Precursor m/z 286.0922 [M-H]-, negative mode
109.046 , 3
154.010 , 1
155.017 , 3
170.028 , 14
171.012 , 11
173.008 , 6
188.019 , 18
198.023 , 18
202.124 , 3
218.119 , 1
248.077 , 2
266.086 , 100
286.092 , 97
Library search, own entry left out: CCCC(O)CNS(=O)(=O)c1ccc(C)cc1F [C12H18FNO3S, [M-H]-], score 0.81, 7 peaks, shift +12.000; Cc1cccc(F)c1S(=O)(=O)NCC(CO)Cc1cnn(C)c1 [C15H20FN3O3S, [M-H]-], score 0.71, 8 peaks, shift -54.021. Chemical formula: C13H18FNO3S. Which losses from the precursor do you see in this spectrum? FH (hydrogen fluoride) to 266.086. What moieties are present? alcohol; sulfonamide; benzene ring; aryl fluoride. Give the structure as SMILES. Cc1ccc(S(=O)(=O)NCC2CCCC2O)c(F)c1. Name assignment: 2-fluoro-N-[(2-hydroxycyclopentyl)methyl]-4-methylbenzene-1-sulfonamide. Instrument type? Bruker timsTOF Pro 2. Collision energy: 20 eV. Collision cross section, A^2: 165.7.
